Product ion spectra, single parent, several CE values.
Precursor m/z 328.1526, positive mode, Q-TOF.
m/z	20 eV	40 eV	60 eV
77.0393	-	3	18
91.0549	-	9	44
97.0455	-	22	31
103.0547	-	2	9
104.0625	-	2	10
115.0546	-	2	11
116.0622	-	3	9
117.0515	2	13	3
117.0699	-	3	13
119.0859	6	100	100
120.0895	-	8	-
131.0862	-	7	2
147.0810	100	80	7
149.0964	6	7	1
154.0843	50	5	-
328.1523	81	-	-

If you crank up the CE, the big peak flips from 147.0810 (C10H11O+) to 119.0859 (C9H11+).
ADDUCT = [M+H]+
FRAGMENTS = 154.0843 C6H11F3N+, 147.0810 C10H11O+, 119.0859 C9H11+, 117.0699 C9H9+, 117.0515 C6H7F2+, 115.0546 C9H7+, 104.0625 C8H8+
FORMULA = C17H20F3NO2
SMILES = Cc1cc2c(cc1C)OC(C(=O)NCC1(C(F)(F)F)CCC1)C2
